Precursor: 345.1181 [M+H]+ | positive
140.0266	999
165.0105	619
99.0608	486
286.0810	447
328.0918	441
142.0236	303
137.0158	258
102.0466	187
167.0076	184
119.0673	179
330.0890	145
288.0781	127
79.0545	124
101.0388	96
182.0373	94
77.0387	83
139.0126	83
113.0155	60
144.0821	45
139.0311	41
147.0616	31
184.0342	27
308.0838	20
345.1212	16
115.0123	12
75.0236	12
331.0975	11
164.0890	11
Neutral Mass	344.1103
Formula	C16H19ClF2N2O2
Fragments	165.0105 C9H6ClO+; 140.0266 C7H7ClN+; 99.0608 C6H8F+
Diagnostic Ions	77.0387 = phenyl
Smiles	NC(=O)CC(NC(=O)C1CCC(F)(F)CC1)c1cccc(Cl)c1
Instrument	Bruker timsTOF Pro 2
Collision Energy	20/40/60 eV combined
Ccs	184.2
